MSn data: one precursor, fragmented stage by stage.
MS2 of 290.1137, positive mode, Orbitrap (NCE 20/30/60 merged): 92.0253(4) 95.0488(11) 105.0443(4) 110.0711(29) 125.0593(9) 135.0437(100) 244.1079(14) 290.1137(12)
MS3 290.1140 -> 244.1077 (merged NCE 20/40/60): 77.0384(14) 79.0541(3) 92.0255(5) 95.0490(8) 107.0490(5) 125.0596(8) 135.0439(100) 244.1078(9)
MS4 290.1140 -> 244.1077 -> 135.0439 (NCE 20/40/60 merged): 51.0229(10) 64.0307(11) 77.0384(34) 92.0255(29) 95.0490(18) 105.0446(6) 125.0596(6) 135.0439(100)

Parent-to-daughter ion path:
C14H16N3O4+ -(CH2O2)-> C13H14N3O2+ -(C5H7N3)-> C8H7O2+
What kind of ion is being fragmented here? [M+H]+
Anyone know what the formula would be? C14H15N3O4
Class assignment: Organic acids and derivatives > Carboxylic acids and derivatives > Amino acids, peptides, and analogues
Structure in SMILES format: COc1ccc(C(=O)NC(Cc2cnc[nH]2)C(=O)O)cc1
